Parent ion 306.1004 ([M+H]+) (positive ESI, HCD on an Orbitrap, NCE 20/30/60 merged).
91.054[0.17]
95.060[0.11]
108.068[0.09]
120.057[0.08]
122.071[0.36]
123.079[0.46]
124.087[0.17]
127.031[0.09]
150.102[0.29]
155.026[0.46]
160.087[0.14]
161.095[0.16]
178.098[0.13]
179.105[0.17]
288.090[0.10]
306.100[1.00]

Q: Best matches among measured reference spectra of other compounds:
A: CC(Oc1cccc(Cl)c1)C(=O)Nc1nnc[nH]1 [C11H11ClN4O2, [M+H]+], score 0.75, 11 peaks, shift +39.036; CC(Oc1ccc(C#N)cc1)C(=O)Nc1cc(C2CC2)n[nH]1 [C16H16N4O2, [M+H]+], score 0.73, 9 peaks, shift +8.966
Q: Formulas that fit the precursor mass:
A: C15H16ClN3O2 (+0.1 ppm), C7H18Cl2FN7O (-0.9 ppm), C10H13F2N5O4 (-1.4 ppm), C7H20ClN5O4S (+2.2 ppm), C11H14F3N5S (+3.0 ppm); 22 CHNOPSFCl formulas within 5 ppm
Q: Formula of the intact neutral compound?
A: C15H16ClN3O2
Q: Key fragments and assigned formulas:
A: 179.105 C9H13N3O+; 155.026 C8H8ClO+; 150.102 C8H12N3+; 123.079 C6H9N3+; 122.071 C6H8N3+
Q: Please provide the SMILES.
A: Cc1cc(CNC(=O)C(C)Oc2cccc(Cl)c2)ncn1
